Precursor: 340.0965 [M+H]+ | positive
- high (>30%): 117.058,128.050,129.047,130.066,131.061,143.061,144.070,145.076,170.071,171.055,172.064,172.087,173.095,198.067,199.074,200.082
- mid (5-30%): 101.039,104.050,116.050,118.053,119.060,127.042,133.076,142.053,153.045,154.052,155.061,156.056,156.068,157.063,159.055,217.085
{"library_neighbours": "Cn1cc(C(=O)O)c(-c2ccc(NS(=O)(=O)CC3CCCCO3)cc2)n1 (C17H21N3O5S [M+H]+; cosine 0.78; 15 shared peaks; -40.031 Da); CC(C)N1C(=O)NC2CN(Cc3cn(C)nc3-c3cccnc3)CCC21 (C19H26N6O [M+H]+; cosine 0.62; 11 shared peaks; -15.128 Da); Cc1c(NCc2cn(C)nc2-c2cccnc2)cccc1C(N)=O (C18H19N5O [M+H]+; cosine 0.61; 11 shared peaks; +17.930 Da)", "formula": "C14H17N3O5S", "fragments": "170.071 C10H8N3+; 145.076 C9H9N2+; 144.070 C9H8N2+", "groups": "carboxylic acid; methoxy; aniline nitrogen; sulfonamide; benzene ring; pyrazole", "smiles": "COCCS(=O)(=O)Nc1ccc(-c2nn(C)cc2C(=O)O)cc1", "instrument": "Bruker timsTOF Pro 2", "collision_energy": "60 eV", "ccs": "185.2"}
